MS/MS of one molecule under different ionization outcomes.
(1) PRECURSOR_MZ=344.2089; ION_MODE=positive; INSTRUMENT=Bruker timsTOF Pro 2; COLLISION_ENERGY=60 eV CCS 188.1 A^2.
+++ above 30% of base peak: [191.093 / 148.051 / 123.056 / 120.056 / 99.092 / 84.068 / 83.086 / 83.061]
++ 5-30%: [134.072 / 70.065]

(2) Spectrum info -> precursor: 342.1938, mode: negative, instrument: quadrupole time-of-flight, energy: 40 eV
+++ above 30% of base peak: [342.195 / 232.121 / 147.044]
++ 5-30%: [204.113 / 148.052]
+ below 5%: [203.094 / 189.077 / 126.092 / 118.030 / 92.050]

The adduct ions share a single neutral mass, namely 343.2016 from 344.2089 as [M+H]+, 343.2011 from 342.1938 as [M-H]-.
formula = C18H25N5O2
fragments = from the [M-H]- precursor, 232.121 C11H14N5O-; 204.113 C11H14N3O-; 203.094 C10H11N4O-; 148.052 C7H6N3O-
smiles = [nH]1c(CN2CCN(C(=O)CC3CCCC3)CC2)cc(=O)n2nccc12
